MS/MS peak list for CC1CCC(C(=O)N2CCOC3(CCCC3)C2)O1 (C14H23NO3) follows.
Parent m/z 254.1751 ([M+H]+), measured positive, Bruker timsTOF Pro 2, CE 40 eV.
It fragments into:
67.0544	0.230
74.0603	0.040
79.0544	0.237
81.0700	0.552
85.0649	1.000
95.0493	0.053
124.1121	0.038
142.1230	0.416
Ion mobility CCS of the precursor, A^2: 156.0
